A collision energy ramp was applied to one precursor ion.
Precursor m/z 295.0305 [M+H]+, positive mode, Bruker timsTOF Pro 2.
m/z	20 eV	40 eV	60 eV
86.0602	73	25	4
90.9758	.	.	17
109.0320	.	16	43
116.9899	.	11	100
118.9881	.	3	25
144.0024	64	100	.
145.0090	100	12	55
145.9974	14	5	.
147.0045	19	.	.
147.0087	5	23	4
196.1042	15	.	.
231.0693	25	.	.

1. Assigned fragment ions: 144.0024 C6H4ClFN+, 86.0602 C4H8NO+
2. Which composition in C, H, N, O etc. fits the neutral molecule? C10H12ClFN2O3S
3. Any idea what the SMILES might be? N(c1ccc(F)c(Cl)c1)S(=O)(=O)N1CCOCC1
